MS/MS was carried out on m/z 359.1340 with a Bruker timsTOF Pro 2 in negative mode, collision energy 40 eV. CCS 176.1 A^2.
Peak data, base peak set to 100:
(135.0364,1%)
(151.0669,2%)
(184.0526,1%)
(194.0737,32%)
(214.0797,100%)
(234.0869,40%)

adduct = [M+HCOO]-
formula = C14H17F3N4O
smiles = Cc1nn(CC(F)(F)F)c(C)c1CC(=O)NCc1ccc[nH]1
name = 2-[3,5-dimethyl-1-(2,2,2-trifluoroethyl)-1H-pyrazol-4-yl]-N-[(1H-pyrrol-2-yl)methyl]acetamide
